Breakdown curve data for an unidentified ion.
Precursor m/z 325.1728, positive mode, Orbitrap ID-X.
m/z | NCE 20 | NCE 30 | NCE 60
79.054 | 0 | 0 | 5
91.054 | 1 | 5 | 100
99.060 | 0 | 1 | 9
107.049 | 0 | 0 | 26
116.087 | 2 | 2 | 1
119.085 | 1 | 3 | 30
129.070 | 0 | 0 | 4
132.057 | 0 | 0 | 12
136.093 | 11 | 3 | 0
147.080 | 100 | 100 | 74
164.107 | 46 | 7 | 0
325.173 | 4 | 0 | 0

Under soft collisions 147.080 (C10H11O+) leads; under hard collisions 91.054 (C7H7+) leads.
adduct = [M+H]+
fragments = 164.107 C10H14NO+; 147.080 C10H11O+; 136.093 C6H12F2N+; 132.057 C9H8O+; 119.085 C9H11+; 107.049 C7H7O+; 91.054 C7H7+
formula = C17H22F2N2O2
smiles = O=C(NCC1CCOc2ccccc21)NC1CCC(F)(F)CC1
